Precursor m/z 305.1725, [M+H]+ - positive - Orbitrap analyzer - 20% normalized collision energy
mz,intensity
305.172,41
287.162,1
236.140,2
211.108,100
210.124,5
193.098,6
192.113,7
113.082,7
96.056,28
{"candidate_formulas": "C14H20N6O2 (+1.5 ppm), C9H23F3N6S (-1.6 ppm), C13H24F4O3 (-3.1 ppm); 12 CHNOPSFCl formulas within 5 ppm", "formula": "C14H20N6O2", "precursor_ion": "C14H21N6O2+", "fragments": "210.124 C10H16N3O2+, 193.098 C10H13N2O2+, 192.113 C10H14N3O+, 113.082 C4H9N4+, 96.056 C4H6N3+", "groups": "amide, pyrimidine", "smiles": "N(C(=O)c1c(C)nc(C(C)(C)C)[nH]c1=O)C(C)c1ncn[nH]1"}
